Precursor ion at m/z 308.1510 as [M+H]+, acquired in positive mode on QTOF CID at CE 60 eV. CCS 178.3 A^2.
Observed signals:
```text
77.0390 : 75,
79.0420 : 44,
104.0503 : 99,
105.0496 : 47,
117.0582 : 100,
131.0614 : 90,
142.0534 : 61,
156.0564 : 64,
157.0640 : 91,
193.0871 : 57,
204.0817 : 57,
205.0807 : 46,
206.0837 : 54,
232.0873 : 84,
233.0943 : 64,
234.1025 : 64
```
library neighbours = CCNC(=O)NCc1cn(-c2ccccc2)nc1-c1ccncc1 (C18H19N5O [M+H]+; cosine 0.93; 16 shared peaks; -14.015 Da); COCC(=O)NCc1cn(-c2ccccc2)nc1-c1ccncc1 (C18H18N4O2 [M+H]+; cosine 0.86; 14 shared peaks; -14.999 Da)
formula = C17H17N5O
fragments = 234.1025 C15H12N3+; 232.0873 C15H10N3+; 156.0564 C9H6N3+; 142.0534 C9H6N2+; 77.0390 C6H5+
diagnostic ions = 77.0390 = phenyl
rdbe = 12
smiles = CNC(=O)NCc1cn(-c2ccccc2)nc1-c1ccncc1
name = 3-methyl-1-{[1-phenyl-3-(pyridin-4-yl)-1H-pyrazol-4-yl]methyl}urea
